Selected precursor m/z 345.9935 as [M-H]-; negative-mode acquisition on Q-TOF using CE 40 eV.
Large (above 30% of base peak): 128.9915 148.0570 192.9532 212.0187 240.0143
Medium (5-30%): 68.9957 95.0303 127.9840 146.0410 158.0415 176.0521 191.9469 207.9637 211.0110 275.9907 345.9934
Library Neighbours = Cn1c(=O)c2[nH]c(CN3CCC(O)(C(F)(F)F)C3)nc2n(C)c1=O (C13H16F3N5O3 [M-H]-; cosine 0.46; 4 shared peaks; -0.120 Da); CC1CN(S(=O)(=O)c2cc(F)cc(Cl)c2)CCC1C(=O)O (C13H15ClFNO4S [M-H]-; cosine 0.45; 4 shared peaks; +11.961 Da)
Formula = C11H10ClF4NO3S
Fragments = 240.0143 C10H7FNO3S-, 212.0187 C9H7FNO2S-, 192.9532 C6H3ClFO2S-, 128.9915 C6H3ClF-, 68.9957 CF3-
Groups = sulfonamide; benzene ring; trifluoromethyl; aryl fluoride; aryl chloride
Smiles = O=S(=O)(NC1(C(F)(F)F)CCOC1)c1ccc(F)cc1Cl
Name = 2-chloro-4-fluoro-N-[3-(trifluoromethyl)oxolan-3-yl]benzene-1-sulfonamide
